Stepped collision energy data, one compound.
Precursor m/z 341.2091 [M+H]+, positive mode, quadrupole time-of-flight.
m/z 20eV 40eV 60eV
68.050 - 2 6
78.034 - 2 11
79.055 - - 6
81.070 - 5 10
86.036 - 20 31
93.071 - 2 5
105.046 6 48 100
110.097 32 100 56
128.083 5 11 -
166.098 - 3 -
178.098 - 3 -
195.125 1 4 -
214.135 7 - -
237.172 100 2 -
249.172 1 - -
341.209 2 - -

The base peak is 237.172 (C12H21N4O+) when the collision energy is low and 105.046 (C6H5N2+) when it is high.
Formula	C18H24N6O
Smiles	O=c1[nH]nc(C2C(C3CC3)CCN2Cc2cc(C#N)c[nH]2)n1C(C)C
